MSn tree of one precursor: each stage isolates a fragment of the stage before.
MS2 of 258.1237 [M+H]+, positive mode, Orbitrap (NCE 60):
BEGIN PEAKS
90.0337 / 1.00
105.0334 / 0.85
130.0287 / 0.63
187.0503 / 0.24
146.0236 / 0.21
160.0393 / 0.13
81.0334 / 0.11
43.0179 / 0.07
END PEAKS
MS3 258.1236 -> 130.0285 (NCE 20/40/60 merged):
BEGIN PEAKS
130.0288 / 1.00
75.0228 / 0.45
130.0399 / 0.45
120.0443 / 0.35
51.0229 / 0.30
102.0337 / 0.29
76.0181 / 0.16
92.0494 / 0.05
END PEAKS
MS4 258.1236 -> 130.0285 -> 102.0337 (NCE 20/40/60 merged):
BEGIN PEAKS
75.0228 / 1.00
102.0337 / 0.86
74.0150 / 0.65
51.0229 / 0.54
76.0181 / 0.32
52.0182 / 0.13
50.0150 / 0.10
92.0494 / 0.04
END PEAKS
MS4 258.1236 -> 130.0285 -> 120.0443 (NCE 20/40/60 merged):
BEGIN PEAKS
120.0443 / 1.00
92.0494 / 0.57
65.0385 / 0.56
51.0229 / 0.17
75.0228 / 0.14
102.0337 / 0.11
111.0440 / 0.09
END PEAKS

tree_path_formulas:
C14H16N3O2+ -(C6H12N2O)-> C8H4NO+ -(CO)-> C7H4N+
Question: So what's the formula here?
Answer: C14H15N3O2
Question: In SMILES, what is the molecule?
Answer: Cc1nnc(-c2ccccc2C(=O)N2CCCC2)o1
